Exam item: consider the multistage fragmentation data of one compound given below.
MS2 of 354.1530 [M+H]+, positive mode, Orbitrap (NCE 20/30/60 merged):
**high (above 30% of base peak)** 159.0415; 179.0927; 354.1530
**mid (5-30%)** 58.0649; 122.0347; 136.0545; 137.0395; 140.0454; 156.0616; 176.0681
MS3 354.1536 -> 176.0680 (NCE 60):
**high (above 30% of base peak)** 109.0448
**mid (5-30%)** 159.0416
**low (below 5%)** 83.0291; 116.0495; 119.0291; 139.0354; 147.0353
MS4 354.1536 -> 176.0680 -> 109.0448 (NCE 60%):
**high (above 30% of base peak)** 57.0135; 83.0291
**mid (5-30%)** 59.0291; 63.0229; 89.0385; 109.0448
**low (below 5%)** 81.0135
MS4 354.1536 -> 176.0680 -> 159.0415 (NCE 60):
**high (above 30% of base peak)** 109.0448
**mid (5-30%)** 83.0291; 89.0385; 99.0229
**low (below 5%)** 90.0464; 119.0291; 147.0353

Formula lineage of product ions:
C16H19F3N5O+ -(C8H10N4O)-> C8H9F3N+ -(CH3F2N)-> C7H6F+
C16H19F3N5O+ -(C8H10N4O)-> C8H9F3N+ -(H3N)-> C8H6F3+
Formula: C16H18F3N5O
Smiles: CN1CCn2nc(NC(=O)NCc3ccccc3C(F)(F)F)cc2C1
